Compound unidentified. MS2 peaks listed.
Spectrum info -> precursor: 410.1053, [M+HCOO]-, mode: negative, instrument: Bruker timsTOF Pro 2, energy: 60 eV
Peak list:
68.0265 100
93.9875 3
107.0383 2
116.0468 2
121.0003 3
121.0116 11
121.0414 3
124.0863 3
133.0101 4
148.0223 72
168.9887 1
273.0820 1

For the [M+HCOO]- case the neutral comes to 410.1053 - 44.9982 = 365.1071 Da.
109 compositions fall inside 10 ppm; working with C16H20ClN5OS (-1.7 ppm; RDBE 9).
Fragment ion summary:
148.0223 C8H6NS-, loss of C9H15ClN4O3
133.0101 C8H5S-, loss of C9H16ClN5O3
124.0863 C6H10N3-, loss of C11H11ClN2O3S
121.0116 C7H5S-, loss of C10H16ClN5O3
93.9875 C5H2S-, loss of C12H19ClN5O3
68.0265 C2H2N3-, loss of C15H19ClN2O3S
The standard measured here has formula C16H20ClN5OS and structure O=C(NC1CCCc2sc(Cl)cc21)N1CCCC(n2cncn2)C1.
